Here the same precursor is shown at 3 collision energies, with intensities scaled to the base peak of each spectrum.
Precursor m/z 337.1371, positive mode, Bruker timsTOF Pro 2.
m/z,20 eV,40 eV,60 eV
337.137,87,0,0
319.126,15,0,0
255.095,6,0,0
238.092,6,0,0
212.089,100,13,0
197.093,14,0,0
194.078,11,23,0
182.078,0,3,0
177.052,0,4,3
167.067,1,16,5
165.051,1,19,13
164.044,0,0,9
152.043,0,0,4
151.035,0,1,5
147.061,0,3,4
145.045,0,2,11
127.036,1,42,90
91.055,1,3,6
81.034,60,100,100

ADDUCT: [M+H]+
FRAGMENTS: 319.126 C17H17F2N2O2+; 212.089 C11H12F2NO+; 197.093 C9H13N2O3+; 194.078 C11H10F2N+; 167.067 C10H9F2+; 165.051 C10H7F2+; 127.036 C7H5F2+
FORMULA: C17H18F2N2O3
SMILES: O=C(CN1CC(O)CC1c1ccc(F)c(F)c1)NCc1ccco1
NAME: 2-[2-(3,4-difluorophenyl)-4-hydroxypyrrolidin-1-yl]-N-[(furan-2-yl)methyl]acetamide
